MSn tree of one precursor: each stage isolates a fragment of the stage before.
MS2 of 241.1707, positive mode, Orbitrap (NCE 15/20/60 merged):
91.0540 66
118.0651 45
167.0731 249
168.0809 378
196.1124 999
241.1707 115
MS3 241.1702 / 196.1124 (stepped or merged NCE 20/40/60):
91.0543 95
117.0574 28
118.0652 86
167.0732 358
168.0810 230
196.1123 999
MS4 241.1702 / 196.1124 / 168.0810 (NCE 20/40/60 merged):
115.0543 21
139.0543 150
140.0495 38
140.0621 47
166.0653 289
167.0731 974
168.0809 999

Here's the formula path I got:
C16H21N2+, minus C2H7N gives C14H14N+, minus C2H4 gives C12H10N+
adduct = [M+H]+
formula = C16H20N2
class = Organoheterocyclic compounds > Pyridines and derivatives > Pheniramines
smiles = C(CC(c1ccccc1)c1ccccn1)N(C)C
name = pheniramine
